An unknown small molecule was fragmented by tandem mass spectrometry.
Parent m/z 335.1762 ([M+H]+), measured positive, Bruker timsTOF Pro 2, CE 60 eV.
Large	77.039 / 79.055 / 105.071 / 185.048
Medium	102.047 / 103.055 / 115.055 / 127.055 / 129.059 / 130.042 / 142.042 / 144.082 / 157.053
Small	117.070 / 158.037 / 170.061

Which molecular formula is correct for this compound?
C21H22N2O2
Proper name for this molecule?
4-(2-methoxyphenyl)-N-methyl-N-(2-phenylethyl)-1H-pyrrole-3-carboxamide
What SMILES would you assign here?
COc1ccccc1-c1c[nH]cc1C(=O)N(C)CCc1ccccc1
